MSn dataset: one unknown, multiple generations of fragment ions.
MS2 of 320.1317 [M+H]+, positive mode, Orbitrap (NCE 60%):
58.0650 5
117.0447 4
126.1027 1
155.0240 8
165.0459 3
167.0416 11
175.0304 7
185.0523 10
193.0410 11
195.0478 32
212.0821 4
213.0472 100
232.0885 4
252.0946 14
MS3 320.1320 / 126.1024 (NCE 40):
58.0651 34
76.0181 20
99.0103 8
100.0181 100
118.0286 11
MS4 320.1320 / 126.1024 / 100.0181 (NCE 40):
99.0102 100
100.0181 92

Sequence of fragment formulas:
C15H16F2N5O+, minus C9H4F2N2O gives C6H12N3+
Molecular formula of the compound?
C15H15F2N5O
In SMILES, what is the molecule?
O=C(c1cccc2[nH]c(C(F)F)nc12)N(C)CCn1cccn1
